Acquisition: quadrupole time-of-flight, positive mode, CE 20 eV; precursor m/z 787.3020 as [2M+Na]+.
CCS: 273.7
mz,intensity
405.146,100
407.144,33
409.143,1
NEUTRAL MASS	382.1560
FORMULA	C21H23ClN4O
PRECURSOR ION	C42H46Cl2N8NaO2+
